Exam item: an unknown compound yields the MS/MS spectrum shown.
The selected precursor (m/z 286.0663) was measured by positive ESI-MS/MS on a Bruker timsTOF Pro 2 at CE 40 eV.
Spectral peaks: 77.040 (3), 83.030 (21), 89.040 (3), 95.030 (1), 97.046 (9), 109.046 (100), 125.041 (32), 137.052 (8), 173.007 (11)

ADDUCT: [M+H]+
FORMULA: C11H12FN3O3S
SMILES: CCc1nnc(NS(=O)(=O)c2ccc(C)cc2F)o1
